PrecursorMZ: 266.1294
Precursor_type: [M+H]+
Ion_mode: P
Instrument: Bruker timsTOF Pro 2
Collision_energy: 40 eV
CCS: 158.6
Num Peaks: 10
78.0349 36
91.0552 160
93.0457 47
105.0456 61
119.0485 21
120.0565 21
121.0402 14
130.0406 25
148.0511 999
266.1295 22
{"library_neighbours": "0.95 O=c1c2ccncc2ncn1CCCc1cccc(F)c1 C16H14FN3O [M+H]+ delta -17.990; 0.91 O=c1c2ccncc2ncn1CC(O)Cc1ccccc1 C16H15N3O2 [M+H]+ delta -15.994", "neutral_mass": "265.1215", "candidate_formulas": "C16H15N3O (+2.3 ppm), C8H16F5N3O (+2.9 ppm), C14H20NO2P (-3.9 ppm); 12 CHNOPSFCl formulas within 10 ppm", "formula": "C16H15N3O", "fragments": "148.0511 C7H6N3O+; 91.0552 C7H7+", "smiles": "O=c1c2ccncc2ncn1CCCc1ccccc1"}
